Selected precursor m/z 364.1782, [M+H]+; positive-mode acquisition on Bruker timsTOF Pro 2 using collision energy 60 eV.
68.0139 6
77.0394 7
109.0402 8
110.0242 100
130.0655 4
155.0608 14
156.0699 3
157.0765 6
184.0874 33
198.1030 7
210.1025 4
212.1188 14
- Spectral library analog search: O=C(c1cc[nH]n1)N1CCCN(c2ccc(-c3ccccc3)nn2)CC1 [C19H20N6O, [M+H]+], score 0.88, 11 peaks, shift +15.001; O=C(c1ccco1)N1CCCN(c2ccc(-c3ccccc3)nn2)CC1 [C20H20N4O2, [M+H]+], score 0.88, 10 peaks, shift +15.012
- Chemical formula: C20H21N5O2
- Write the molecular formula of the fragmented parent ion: C20H22N5O2+
- Single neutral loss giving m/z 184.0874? C9H12N2O2
- What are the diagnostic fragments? 77.0394 = phenyl
- Putative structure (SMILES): n1nc(N2CCCN(C(=O)c3ncoc3C)CC2)ccc1-c1ccccc1
